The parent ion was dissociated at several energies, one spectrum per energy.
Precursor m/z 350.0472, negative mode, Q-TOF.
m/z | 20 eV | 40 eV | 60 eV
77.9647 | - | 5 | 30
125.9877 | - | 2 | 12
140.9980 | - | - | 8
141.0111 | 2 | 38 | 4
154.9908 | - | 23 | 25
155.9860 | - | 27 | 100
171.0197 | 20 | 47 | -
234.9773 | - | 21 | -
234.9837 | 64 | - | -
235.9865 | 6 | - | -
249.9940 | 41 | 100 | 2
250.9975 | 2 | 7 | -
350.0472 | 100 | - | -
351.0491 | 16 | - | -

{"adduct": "[M-H]-", "fragments": "249.9940 C8H9ClNO4S-, 234.9837 C8H8ClO4S-, 154.9908 C7H4ClO2-, 141.0111 C7H6ClO-, 77.9647 NO2S-", "formula": "C13H18ClNO6S", "smiles": "COc1cc(OC)c(S(=O)(=O)NC(C(=O)O)C(C)C)cc1Cl"}
